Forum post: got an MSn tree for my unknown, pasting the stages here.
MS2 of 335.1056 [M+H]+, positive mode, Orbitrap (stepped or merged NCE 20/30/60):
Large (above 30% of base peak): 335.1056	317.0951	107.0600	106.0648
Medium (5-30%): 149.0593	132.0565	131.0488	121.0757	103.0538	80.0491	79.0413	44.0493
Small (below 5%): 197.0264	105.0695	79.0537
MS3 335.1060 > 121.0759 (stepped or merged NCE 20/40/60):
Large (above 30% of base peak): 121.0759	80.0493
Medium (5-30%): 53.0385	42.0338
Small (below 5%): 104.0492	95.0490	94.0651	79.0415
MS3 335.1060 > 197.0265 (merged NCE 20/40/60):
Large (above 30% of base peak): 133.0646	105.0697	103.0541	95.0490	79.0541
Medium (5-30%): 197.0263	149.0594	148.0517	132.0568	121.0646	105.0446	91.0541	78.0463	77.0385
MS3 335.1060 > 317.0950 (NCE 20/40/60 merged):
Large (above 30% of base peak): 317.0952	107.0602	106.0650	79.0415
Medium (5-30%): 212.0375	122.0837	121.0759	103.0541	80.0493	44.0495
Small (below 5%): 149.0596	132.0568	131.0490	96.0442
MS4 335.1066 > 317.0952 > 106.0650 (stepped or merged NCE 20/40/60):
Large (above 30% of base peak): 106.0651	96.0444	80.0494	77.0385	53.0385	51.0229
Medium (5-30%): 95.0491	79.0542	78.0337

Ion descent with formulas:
C16H19N2O4S+ -(C9H10O4S)-> C7H9N2+
C16H19N2O4S+ -(C7H10N2O)-> C9H9O3S+
C16H19N2O4S+ -(H2O)-> C16H17N2O3S+ -(C9H9NO3S)-> C7H8N+
Formula	C16H18N2O4S
Smiles	CCc1ccc(S(=O)(=O)NC(C)c2cccnc2)cc1C(=O)O
